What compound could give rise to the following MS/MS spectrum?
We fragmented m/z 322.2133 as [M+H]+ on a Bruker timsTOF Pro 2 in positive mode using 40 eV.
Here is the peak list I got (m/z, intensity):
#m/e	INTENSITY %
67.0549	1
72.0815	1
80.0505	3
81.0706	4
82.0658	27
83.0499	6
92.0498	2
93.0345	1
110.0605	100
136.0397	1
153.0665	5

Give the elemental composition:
C17H27N3O3
Functional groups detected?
alcohol, tertiary amine, urea, pyrrolidine, furan
Tentative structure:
O=C(NCC(c1ccco1)N1CCCC1)NC1CCC(O)CC1
